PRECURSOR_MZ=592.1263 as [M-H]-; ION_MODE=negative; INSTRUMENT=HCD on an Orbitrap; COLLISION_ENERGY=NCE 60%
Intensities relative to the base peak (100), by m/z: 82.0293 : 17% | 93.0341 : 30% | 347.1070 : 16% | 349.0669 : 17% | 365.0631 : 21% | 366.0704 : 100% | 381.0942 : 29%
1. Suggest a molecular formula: C34H27NO5S2
2. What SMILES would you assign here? COc1ccc(C(=O)c2ccccc2-c2ccc3c(c2)S(=O)(=O)Cc2cc(C(=O)NCc4ccc(C)cc4)sc2-3)cc1
